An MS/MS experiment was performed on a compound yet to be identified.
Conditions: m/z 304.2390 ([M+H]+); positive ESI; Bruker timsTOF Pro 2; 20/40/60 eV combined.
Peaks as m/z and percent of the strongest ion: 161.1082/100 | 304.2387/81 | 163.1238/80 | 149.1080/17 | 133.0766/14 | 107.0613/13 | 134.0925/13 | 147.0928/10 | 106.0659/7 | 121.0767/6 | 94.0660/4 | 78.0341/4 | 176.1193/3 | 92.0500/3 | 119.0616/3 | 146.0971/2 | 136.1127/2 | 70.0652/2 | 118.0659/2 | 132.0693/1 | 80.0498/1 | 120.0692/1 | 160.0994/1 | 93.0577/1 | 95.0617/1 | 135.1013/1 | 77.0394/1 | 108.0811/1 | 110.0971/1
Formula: C18H29N3O
Groups: secondary amine; aniline nitrogen; pyridine; pyrrolidine
Name: {[(2R,3R)-2-(propan-2-yl)oxolan-3-yl]methyl}({[6-(pyrrolidin-1-yl)pyridin-3-yl]methyl})amine
Smiles: CC(C)C1OCCC1CNCc1ccc(N2CCCC2)nc1
